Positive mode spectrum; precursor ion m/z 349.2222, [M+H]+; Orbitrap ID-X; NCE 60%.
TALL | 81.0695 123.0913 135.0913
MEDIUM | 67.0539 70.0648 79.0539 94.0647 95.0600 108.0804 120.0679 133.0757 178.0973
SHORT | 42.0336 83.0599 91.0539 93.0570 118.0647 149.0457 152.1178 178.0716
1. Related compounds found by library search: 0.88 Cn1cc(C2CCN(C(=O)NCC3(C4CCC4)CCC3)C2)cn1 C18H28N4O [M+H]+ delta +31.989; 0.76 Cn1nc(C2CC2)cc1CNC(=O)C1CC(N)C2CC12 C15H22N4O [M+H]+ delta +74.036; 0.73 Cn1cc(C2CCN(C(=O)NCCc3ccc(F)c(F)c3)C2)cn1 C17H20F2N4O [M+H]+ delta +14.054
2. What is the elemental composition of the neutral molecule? C18H28N4O3
3. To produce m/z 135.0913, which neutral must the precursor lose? C10H18N2O3
4. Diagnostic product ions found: 70.0648 = pyrrolinium (proline/pyrrolidine immonium)
5. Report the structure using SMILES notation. CCOC(=O)C1CCC(NC(=O)N2CCC(c3cnn(C)c3)C2)CC1
